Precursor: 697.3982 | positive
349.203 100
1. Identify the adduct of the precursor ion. [2M+H]+
2. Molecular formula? C21H24N4O
3. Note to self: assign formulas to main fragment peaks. 349.203 C21H25N4O+
4. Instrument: Bruker timsTOF Pro 2
5. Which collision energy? 20 eV
6. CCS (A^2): 272.4
